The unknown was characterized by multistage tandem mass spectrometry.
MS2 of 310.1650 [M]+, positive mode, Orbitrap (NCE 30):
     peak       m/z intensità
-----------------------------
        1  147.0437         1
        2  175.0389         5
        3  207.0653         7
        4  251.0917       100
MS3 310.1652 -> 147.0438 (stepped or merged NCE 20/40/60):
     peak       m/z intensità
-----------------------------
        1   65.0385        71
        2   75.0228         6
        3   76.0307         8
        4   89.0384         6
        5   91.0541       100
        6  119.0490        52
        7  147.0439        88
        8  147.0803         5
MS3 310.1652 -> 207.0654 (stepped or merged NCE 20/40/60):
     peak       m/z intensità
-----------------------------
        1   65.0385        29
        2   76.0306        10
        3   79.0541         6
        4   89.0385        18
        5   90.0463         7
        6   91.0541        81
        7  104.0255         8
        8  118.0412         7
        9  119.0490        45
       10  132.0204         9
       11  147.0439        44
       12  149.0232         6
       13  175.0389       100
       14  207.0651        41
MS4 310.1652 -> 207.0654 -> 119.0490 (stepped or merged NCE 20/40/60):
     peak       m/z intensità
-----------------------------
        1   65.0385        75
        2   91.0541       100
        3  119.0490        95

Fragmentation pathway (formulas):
C16H24NO5+ -(C7H17NO3)-> C9H7O2+
C16H24NO5+ -(C5H13NO)-> C11H11O4+ -(C3H4O3)-> C8H7O+
FORMULA: C16H24NO5+
CLASS: Phenylpropanoids and polyketides > Cinnamic acids and derivatives > Hydroxycinnamic acids and derivatives
NP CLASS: Shikimates and Phenylpropanoids > Phenylpropanoids (C6-C3) > Cinnamic acids and derivatives
SMILES: COc1cc(C=CC(=O)OCC[N+](C)(C)C)cc(OC)c1O
NAME: sinapine iodide
